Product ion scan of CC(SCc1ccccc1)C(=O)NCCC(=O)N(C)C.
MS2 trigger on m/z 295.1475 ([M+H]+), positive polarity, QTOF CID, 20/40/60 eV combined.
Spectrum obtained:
major [above 30% of base peak]: 91.055, 250.090
moderate [5-30%]: 100.076, 151.058, 208.080
minor [below 5%]: 65.039, 72.045, 117.070, 117.103, 252.088, 295.148
Ion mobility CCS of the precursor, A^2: 163.7
